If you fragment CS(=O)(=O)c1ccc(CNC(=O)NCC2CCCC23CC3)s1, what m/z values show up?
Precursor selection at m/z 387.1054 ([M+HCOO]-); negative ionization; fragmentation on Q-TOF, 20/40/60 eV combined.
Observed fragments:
78.985, 10 "CH3O2S-"; 80.980, 6 "C4HS-"; 152.005, 8 "C6H4N2OS-"; 160.973, 28 "C5H5O2S2-"; 179.118, 20 "C10H15N2O-"; 218.099, 2; 261.106, 78 "C14H17N2OS-"; 341.099, 100 "C15H21N2O3S2-"; 387.104, 11
Collision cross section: 192.7
